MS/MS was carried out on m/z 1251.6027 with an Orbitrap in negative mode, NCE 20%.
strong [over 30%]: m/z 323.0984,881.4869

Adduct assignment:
[M+HCOO]-
Give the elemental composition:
C58H94O26
Interpreted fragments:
323.0984 C12H19O10-
Equivalents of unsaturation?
12
Enter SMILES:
CC1OC(OC2C(OC3CCC4(C)C(CCC5(C)C4CC=C4C6CC(C)(C)CCC6(C(=O)OC6OC(CO)C(OC7OC(CO)C(O)C(O)C7O)C(O)C6O)CCC45C)C3(C)CO)OCC(O)C2OC2OCC(O)C(O)C2O)C(O)C(O)C1O
Compound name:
Fulvotomentoside A
